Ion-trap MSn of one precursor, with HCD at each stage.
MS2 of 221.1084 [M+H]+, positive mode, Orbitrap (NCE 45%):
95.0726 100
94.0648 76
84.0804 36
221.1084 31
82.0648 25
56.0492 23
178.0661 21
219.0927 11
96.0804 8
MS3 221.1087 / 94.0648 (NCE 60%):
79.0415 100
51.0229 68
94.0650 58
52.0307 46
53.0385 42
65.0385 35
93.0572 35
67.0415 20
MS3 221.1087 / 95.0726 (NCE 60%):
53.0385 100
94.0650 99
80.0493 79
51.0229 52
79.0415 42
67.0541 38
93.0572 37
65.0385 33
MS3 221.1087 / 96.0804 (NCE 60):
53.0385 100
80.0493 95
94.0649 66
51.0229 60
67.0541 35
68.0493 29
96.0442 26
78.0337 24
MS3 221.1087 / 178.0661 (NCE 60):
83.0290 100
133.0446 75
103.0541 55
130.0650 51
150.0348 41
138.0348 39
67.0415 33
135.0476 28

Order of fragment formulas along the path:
C12H14FN2O+, minus C2H5N gives C10H9FNO+
Q: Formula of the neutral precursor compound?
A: C12H13FN2O
Q: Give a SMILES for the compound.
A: Fc1ccc2c(C3CCNCC3)noc2c1
